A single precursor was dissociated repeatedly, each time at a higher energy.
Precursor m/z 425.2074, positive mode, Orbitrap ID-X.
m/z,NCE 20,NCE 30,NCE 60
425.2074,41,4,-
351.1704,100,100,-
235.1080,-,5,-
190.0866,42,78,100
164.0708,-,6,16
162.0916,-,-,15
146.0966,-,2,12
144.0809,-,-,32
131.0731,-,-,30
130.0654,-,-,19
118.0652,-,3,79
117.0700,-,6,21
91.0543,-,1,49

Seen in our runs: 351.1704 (C21H23N2O3+) tops the low-energy scan, 190.0866 (C11H12NO2+) tops the high-energy scan.
The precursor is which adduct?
[M+H]+
Identify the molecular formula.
C24H28N2O5
Name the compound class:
Amino acids, peptides, and analogues
So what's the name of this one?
benazepril
Resolved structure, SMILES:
CCOC(=O)C(CCc1ccccc1)NC1CCc2ccccc2N(CC(=O)O)C1=O
